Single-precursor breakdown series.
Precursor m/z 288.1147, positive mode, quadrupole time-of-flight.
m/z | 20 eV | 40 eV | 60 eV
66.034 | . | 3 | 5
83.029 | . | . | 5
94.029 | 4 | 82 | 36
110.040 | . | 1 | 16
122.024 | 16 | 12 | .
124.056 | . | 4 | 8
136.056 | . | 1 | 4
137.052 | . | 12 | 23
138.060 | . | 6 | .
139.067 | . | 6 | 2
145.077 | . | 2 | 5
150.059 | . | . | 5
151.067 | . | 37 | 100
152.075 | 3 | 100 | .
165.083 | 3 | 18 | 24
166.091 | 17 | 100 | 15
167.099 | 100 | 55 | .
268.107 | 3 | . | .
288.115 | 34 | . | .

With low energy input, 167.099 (C9H12FN2+) is the prominent product ion; with high energy input, 151.067 (C8H8FN2+) is.
{"adduct": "[M+H]+", "fragments": "167.099 C9H12FN2+; 166.091 C9H11FN2+; 165.083 C9H10FN2+; 152.075 C8H9FN2+; 151.067 C8H8FN2+; 137.052 C7H6FN2+; 122.024 C6H4NO2+; 110.040 C6H5FN+", "formula": "C15H14FN3O2", "name": "2-(6-fluoro-4-methyl-1,2,3,4-tetrahydroquinoxaline-1-carbonyl)pyridin-3-ol", "smiles": "CN1CCN(C(=O)c2ncccc2O)c2ccc(F)cc21"}
